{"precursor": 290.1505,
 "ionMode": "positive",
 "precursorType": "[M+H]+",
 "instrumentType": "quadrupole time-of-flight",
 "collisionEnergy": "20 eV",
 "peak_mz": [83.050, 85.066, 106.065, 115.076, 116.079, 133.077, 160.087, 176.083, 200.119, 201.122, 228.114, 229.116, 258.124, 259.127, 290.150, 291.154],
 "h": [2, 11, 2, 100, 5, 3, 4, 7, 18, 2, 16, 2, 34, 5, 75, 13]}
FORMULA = C15H19N3O3
SMILES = CCc1ccnc(-c2noc(C3(OC)CCOCC3)n2)c1
NAME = 4-ethyl-2-[5-(4-methoxyoxan-4-yl)-1,2,4-oxadiazol-3-yl]pyridine
